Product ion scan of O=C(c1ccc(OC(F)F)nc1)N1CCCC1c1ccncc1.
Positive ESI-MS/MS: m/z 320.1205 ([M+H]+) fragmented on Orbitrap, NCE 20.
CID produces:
{"data": [[172.0207, 4, "C7H4F2NO2+"], [175.0868, 5, "C10H11N2O+"], [270.1242, 13, "C15H16N3O2+"], [320.1207, 100, "C16H16F2N3O2+"]]}
